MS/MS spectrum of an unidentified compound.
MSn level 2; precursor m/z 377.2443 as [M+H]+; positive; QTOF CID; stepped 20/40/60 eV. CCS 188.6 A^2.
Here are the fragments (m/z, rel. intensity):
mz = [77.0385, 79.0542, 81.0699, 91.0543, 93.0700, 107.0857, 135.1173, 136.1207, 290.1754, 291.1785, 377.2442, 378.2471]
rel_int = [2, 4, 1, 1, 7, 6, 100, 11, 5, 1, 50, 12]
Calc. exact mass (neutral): 376.2362. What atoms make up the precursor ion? C21H33N2O4+. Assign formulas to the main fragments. 135.1173 C10H15+, 107.0857 C8H11+, 93.0700 C7H9+. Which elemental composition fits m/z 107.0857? C8H11+. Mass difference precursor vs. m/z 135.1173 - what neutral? C11H18N2O4. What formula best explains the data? C21H32N2O4. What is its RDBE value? 7. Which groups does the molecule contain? amide; morpholine. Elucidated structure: O=C(C(C(=O)N1CCOCC1)C12CC3CC(CC(C3)C1)C2)N1CCOCC1.
